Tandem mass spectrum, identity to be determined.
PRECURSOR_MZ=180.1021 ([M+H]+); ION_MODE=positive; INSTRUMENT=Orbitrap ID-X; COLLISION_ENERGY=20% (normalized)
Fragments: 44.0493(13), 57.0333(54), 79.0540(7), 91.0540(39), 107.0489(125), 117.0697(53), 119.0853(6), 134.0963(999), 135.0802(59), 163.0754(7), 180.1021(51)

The [M+H]+ assignment implies a neutral mass of 180.1021 - 1.0073 = 179.0948 Da.
No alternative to C10H13NO2 lies within 5 ppm; its error is +1.1 ppm and RDBE is 5.
So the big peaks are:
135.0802 C9H11O+, loss of CH3NO
134.0963 C9H12N+, loss of formic acid (or H2O + CO) (CH2O2)
117.0697 C9H9+, loss of CH5NO2
91.0540 C7H7+, loss of C3H7NO2; benzyl/tropylium
57.0333 C3H5O+, loss of C7H9NO
Candidate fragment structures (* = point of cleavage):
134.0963 *C(N)C(C)c1ccccc1
117.0697 *C(*)C(C)c1ccccc1
91.0540 *C(*)c1ccccc1
This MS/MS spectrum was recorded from CC(c1ccccc1)C(N)C(=O)O, which has the formula C10H13NO2.
What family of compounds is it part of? Phenylpropanoids and polyketides > Phenylpropanoic acids
